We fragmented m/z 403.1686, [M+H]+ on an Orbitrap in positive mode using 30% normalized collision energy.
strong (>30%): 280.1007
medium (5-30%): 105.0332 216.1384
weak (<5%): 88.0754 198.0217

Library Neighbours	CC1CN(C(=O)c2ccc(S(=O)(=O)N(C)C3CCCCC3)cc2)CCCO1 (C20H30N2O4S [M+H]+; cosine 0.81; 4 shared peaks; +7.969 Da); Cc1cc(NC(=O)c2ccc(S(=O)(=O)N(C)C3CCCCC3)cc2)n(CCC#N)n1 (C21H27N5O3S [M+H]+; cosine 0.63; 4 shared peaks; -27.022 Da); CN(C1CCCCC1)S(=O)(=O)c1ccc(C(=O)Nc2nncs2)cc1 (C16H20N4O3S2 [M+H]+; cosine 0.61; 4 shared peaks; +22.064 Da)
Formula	C21H26N2O4S
Smiles	c1cccc(NC(=O)c2ccc(S(=O)(=O)N(C)C3CCCCC3)cc2)c1OC
Name	4-[cyclohexyl(methyl)sulfamoyl]-N-(2-methoxyphenyl)benzamide
